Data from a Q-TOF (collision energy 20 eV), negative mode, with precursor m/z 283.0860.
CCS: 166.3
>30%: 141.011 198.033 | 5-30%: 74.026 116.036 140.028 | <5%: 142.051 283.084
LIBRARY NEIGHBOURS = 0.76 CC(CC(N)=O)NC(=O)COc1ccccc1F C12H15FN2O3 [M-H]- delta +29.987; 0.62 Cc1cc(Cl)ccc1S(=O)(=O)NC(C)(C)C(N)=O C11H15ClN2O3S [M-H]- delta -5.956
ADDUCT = [M-H]-
CANDIDATE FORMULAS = C13H17ClN2O3 (+1.8 ppm), C9H15F3N4OS (+5.0 ppm), C13H20Cl2F2 (+8.0 ppm); 31 CHNOPSFCl formulas within 10 ppm
FORMULA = C13H17ClN2O3
SMILES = C(C(N)=O)C(C)NC(=O)COc1ccc(Cl)cc1C
NAME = 3-[2-(4-chloro-2-methylphenoxy)acetamido]butanamide
